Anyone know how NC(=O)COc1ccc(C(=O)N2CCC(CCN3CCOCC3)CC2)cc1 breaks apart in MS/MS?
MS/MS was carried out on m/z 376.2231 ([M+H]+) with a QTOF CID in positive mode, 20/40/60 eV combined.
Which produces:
{"data": [[376.2251,999],[121.0296,958],[178.0510,799],[120.0454,70],[93.0347,49]]}
